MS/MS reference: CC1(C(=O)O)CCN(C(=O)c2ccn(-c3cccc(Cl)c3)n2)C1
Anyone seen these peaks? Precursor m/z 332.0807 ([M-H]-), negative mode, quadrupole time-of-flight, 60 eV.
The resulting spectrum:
mz,intensity,formula
90.0329,4,
126.0113,100,
141.0460,69,C9H5N2-
150.0112,26,
177.0232,45,C9H6ClN2-
Ion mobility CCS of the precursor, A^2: 191.2
